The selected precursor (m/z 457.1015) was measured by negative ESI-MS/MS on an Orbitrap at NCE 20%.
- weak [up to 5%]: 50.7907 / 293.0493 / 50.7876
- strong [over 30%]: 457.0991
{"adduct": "[M-H]-", "candidate_formulas": "C14H19F4N6O5P (-0.6 ppm), C21H22N4O4S2 (+1.2 ppm), C13H26F3N2O8PS (-2.6 ppm), C14H25ClFN6O4PS (+4.3 ppm), C17H22N4O9S (-4.3 ppm); 191 CHNOPSFCl formulas within 5 ppm", "formula": "C21H22N4O4S2", "class": "Diazanaphthalenes / Benzodiazines", "smiles": "CC(C)(C)S(=O)(=O)c1cc2c(Nc3ccc4scnc4c3)ncnc2cc1OCCO", "name": "RIP2 kinase inhibitor 1"}
